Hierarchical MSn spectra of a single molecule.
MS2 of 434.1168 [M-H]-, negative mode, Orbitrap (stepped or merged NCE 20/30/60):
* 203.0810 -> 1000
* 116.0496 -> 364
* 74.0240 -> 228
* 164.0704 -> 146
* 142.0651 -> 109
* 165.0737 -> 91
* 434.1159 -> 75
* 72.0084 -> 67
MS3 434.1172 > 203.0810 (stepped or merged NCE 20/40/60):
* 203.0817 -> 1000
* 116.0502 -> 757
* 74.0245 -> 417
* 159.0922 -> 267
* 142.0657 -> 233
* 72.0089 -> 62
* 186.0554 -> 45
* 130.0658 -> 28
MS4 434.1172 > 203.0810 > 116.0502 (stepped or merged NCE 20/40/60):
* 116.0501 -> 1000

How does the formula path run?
C23H20N3O4S- -(C12H9NO2S)-> C11H11N2O2- -(C3H5NO2)-> C8H6N-
Formula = C23H21N3O4S
Smiles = COc1ccc(-c2nc(CC(=O)NC(Cc3c[nH]c4ccccc34)C(=O)O)cs2)cc1
